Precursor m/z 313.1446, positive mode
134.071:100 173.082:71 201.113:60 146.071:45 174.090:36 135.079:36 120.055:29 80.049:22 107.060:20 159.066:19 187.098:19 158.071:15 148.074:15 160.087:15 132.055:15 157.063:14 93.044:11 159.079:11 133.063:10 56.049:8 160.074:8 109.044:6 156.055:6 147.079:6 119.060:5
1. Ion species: [M+H]+
2. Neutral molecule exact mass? 312.1386
3. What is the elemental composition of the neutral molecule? C17H17FN4O
4. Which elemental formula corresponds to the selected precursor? C17H18FN4O+
5. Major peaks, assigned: 201.113 C11H13N4+, 187.098 C10H11N4+, 174.090 C9H10N4+, 173.082 C9H9N4+, 159.066 C8H7N4+, 158.071 C9H8N3+, 146.071 C8H8N3+, 120.055 C6H6N3+
6. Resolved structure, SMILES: Fc1ccc(OCCNc2nccn3nc(C4CC4)cc23)cc1
7. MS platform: Orbitrap ID-X
8. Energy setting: 60% (normalized)
